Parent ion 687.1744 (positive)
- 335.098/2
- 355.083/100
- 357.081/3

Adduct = [2M+Na]+
Formula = C17H17ClN2O3
Precursor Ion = C34H34Cl2N4NaO6+
Instrument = Bruker timsTOF Pro 2
Collision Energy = 40 eV
Ccs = 261.6
